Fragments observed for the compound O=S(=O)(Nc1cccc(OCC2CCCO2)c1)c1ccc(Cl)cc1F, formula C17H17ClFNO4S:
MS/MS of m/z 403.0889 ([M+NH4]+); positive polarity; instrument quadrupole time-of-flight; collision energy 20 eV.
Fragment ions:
large (above 30% of base peak): 85.065 [C5H9O+],193.110,302.005 [C12H10ClFNO3S+],386.064 [C17H18ClFNO4S+]
medium (5-30%): 109.052,110.060 [C6H8NO+],165.115
small (below 5%): 67.054 [C5H7+],387.055
CCS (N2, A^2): 188.8
